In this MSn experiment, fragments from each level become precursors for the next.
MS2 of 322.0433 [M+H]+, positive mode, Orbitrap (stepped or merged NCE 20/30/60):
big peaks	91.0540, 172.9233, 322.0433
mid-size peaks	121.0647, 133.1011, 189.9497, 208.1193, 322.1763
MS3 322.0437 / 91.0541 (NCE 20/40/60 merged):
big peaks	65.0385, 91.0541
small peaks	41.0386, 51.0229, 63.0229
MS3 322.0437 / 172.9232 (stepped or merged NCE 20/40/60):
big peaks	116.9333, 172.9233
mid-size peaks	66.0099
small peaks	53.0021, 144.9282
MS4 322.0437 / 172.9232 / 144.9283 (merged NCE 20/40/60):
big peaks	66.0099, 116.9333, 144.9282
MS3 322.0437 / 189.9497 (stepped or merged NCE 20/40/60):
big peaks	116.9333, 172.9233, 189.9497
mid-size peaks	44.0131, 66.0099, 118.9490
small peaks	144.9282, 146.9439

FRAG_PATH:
C15H17BrNO2+, minus C8H10BrNO2 gives C7H7+
C15H17BrNO2+, minus C10H15N gives C5H2BrO2+, minus CO gives C4H2BrO+
C15H17BrNO2+, minus C10H12 gives C5H5BrNO2+
formula	C15H16BrNO2
smiles	O=C(NCCCCc1ccccc1)c1ccc(Br)o1
name	5-bromo-N-(4-phenylbutyl)furan-2-carboxamide
